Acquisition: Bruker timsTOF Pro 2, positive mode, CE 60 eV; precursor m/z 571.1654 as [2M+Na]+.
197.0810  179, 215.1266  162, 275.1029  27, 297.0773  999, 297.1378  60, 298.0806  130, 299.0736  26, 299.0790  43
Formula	C13H14N4OS
